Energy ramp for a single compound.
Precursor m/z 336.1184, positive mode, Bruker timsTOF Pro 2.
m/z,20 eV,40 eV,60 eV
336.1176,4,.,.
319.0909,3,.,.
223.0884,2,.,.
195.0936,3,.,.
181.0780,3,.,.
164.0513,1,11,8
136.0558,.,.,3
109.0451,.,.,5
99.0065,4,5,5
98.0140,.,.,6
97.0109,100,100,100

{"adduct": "[M+H]+", "fragments": "164.0513 C9H7FNO+; 97.0109 C5H5S+", "formula": "C16H18FN3O2S", "smiles": "c1(C)cc(NCC(=O)N(C)Cc2cccs2)c(C(N)=O)cc1F", "name": "5-fluoro-4-methyl-2-[({methyl[(thiophen-2-yl)methyl]carbamoyl}methyl)amino]benzamide"}
